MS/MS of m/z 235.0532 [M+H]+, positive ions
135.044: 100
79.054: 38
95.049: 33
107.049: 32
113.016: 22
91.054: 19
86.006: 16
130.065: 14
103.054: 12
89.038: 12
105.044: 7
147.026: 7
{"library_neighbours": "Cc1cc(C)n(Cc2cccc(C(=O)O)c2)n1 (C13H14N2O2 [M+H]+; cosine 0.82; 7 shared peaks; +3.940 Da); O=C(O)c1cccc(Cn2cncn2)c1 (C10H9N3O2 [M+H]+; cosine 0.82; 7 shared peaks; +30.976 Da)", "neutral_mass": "234.0463", "formula": "C11H10N2O2S", "precursor_ion": "C11H11N2O2S+", "groups": "carboxylic acid; benzene ring; thiazole", "smiles": "Nc1ncc(Cc2cccc(C(=O)O)c2)s1", "instrument": "Orbitrap ID-X", "collision_energy": "NCE 60%"}
